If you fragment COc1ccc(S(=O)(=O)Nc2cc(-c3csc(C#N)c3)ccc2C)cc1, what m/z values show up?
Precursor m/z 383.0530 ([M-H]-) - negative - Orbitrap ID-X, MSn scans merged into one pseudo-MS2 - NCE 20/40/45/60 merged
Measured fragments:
strong (>30%): 171.012 [C7H7O3S-] 383.051 [C19H15N2O3S2-]
medium (5-30%): 63.962 [O2S-] 92.027 [C6H4O-] 107.050 [C7H7O-] 108.021 155.988 [C6H4O3S-] 250.032
